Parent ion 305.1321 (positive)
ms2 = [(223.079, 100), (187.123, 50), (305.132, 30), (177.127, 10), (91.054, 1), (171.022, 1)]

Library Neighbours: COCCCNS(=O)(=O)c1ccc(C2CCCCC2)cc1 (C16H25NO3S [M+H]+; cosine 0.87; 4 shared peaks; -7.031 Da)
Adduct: [M+H]+
Candidate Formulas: C8H22ClFN6OS (0.0 ppm), C16H20N2O2S (+0.9 ppm), C13H24ClF3S (+2.9 ppm); 21 CHNOPSFCl formulas within 5 ppm
Formula: C16H20N2O2S
Smiles: Cc1ccn(S(=O)(=O)c2ccc(C3CCCCC3)cc2)n1
Instrument: Orbitrap ID-X
Collision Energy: NCE 20%
